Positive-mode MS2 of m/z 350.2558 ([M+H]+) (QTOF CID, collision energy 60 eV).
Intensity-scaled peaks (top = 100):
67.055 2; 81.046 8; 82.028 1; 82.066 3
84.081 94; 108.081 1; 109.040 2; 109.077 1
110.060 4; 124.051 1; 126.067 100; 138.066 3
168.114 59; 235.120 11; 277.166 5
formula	C18H31N5O2
diagnostic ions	84.081 = tetrahydropyridinium (piperidine type)
smiles	CC(C)N(C)c1cnn(C2CCCN(C(=O)NC(C)(C)C)C2)c(=O)c1
name	N-tert-butyl-3-{4-[methyl(propan-2-yl)amino]-6-oxo-1,6-dihydropyridazin-1-yl}piperidine-1-carboxamide
